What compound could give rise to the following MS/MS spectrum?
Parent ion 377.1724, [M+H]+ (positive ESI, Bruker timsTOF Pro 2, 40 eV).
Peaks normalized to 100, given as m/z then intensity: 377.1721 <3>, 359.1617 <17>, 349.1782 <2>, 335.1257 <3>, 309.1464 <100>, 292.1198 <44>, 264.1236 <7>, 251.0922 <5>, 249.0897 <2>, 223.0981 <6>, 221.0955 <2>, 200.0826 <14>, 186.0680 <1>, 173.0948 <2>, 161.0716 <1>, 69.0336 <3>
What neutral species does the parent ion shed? H2O (water) to 359.1617. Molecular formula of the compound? C20H20N6O2. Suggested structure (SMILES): C1CC1C(=O)Nc1ccc(NC(=O)c2ccc(-n3nc(C)cc3C)nc2)cn1.
